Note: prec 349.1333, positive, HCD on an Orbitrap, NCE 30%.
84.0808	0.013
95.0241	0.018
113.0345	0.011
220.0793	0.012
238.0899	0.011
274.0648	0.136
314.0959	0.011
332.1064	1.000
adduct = [M+H]+
neutral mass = 348.1256
formula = C16H20N4O3S
fragments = 332.1064 C16H18N3O3S+; 274.0648 C13H12N3O2S+
smiles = CC1(C)Cc2c(sc(NC(=O)c3ccn[nH]3)c2C(N)=O)C(C)(C)O1
